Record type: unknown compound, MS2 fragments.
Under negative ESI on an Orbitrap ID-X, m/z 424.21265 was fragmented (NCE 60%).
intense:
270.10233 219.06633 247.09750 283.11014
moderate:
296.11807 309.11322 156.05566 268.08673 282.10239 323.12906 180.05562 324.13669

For [M-H]- the neutral molecule weighs 424.21265 + 1.0073 = 425.2199.
At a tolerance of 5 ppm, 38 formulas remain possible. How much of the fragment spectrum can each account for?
C17H33ClFN5O4 -1.4 ppm, 49%
C16H33F2N7S2 -1.8 ppm, 60%
C26H27N5O -3.8 ppm, 100%
C14H32F4N5O3P +4.8 ppm, 43%
C15H32FN7O4S -5.0 ppm, 57%
Scoring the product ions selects C26H27N5O (mass error -3.8 ppm, RDBE 16).
Subformula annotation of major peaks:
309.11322 C20H13N4-, loss of C6H13NO
296.11807 C20H14N3-, loss of C6H12N2O
282.10239 C19H12N3-, loss of C7H14N2O
247.09750 C15H11N4-, loss of C11H15NO
219.06633 C13H7N4-, loss of C13H19NO
Fragment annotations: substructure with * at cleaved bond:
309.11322 *Nc1c(Cc2ccccc2)c(C)c(C#N)c2nc3ccccc3n12
296.11807 *c1c(Cc2ccccc2)c(C)c(C#N)c2nc3ccccc3n12
282.10239 *c1c(Cc2ccccc2)c(*)n2c(nc3ccccc32)c1C#N
219.06633 *Nc1c(*)c(C)c(C#N)c2nc3ccccc3n12
Correct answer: Cc1c(Cc2ccccc2)c(NCCN2CCOCC2)n2c(nc3ccccc32)c1C#N with formula C26H27N5O
